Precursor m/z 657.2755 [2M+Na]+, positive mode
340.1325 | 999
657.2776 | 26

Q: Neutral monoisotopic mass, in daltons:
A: 317.1427
Q: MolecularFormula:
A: C18H20FNO3
Q: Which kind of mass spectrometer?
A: Bruker timsTOF Pro 2
Q: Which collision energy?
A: 20/40/60 eV combined
Q: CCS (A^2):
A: 254.3
